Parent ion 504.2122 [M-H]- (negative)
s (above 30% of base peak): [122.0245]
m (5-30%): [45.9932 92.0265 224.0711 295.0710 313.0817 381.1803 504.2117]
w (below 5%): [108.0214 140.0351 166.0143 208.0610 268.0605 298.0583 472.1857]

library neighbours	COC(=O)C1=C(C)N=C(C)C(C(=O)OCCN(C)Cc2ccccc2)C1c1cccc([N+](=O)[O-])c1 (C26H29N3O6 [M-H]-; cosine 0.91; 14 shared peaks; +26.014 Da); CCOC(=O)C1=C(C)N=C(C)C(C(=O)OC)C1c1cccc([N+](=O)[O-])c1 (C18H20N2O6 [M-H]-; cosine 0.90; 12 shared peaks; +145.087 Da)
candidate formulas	C28H31N3O6 (-3.6 ppm), C18H35ClF3N7O2S (-3.7 ppm), C19H33FN7O6P (-3.8 ppm); 132 CHNOPSFCl formulas within 5 ppm
formula	C28H31N3O6
instrument	Orbitrap ID-X
collision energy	30% (normalized)
